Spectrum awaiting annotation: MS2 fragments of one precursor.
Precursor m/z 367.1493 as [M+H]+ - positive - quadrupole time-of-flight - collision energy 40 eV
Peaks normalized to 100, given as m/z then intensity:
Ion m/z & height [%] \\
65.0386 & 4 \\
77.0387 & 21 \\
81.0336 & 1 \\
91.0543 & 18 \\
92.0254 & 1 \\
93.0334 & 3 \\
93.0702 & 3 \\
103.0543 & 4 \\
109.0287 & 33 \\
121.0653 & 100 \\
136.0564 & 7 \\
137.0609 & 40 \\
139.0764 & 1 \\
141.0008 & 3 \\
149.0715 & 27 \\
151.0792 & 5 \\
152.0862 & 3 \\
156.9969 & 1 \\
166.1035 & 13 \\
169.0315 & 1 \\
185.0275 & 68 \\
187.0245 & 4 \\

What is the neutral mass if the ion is [M+H]+? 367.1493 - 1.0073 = 366.1420 Da.
Taking C18H23FN2O3S from the 96 candidates at 10 ppm (+1.9 ppm error, RDBE 8).
Sub-formulas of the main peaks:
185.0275 C8H9O3S+, loss of C10H15FN2
166.1035 C10H13FN+, loss of C8H11NO3S
136.0564 C8H7FN+, loss of C10H17NO3S
121.0653 C8H9O+, loss of C10H15FN2O2S
103.0543 C8H7+, loss of C10H17FN2O3S
91.0543 C7H7+, loss of C11H17FN2O3S; benzyl/tropylium
77.0387 C6H5+, loss of C12H19FN2O3S; phenyl
Here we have N-[2-(dimethylamino)-2-(3-fluorophenyl)ethyl]-4-ethoxybenzene-1-sulfonamide, C18H23FN2O3S, whose SMILES is CCOc1ccc(S(=O)(=O)NCC(c2cccc(F)c2)N(C)C)cc1.
